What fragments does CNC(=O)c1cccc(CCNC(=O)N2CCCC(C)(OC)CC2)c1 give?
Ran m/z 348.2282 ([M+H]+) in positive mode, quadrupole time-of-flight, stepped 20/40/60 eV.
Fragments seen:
93.0705;4 = C7H9+
95.0864;17 = C7H11+
96.0812;4 = C6H10N+
110.0975;14 = C7H12N+
112.1129;28 = C7H14N+
131.0505;7 = C9H7O+
138.0924;16 = C8H12NO+
148.0764;9 = C9H10NO+
161.1078;4 = C10H13N2+
162.0926;16 = C10H12NO+
174.0554;10 = C10H8NO2+
179.1190;26 = C10H15N2O+
205.0977;26 = C11H13N2O2+
222.1245;22 = C11H16N3O2+
234.1253;5 = C12H16N3O2+
316.2026;100 = C18H26N3O2+
